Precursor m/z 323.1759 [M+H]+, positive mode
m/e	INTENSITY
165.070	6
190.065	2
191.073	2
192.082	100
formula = C20H22N2O2
groups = alcohol; methoxy; tertiary amine; nitrile; benzene ring; pyrrolidine
smiles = COC1CC(CO)N(Cc2ccc(-c3ccccc3C#N)cc2)C1
instrument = Bruker timsTOF Pro 2
collision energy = 40 eV
ccs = 174.2
